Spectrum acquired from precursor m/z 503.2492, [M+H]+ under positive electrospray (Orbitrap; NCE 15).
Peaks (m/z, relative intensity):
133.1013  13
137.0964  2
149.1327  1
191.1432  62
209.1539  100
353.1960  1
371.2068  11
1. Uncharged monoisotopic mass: 502.2414
2. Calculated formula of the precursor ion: C24H39O11+
3. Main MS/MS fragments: 209.1539 C13H21O2+, 191.1432 C13H19O+, 133.1013 C10H13+
4. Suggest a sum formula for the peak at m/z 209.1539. C13H21O2+
5. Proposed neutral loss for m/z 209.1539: C11H18O9
6. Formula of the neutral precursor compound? C24H38O11
7. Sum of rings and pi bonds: 6
8. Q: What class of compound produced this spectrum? Lipids and lipid-like molecules > Fatty Acyls > Fatty acyl glycosides
9. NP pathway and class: Terpenoids > Apocarotenoids
10. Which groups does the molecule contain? ketone; alcohol; glycoside
11. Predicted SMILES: CC1=CC(=O)CC(C)(C)C1C=CC(C)OC1OC(COC2OCC(O)C(O)C2O)C(O)C(O)C1O
12. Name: Eriojaposide A
13. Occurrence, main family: Rosaceae
